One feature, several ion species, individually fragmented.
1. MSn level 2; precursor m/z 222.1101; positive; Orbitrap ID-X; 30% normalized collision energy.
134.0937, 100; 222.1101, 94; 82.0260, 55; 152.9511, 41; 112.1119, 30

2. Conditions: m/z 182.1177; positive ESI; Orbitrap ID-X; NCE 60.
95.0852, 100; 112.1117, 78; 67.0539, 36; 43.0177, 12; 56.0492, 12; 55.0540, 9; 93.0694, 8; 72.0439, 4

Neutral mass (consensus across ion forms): 199.1209 from 222.1101 as [M+Na]+, 199.1210 from 182.1177 as [M+H-H2O]+
FORMULA	C10H17NO3
FRAGMENTS	from the [M+H-H2O]+ precursor, 112.1117 C7H14N+; 95.0852 C7H11+; 67.0539 C5H7+; 56.0492 C3H6N+; 43.0177 C2H3O+
SMILES	OC(=O)C1(NC(C)=O)CCC(C)CC1
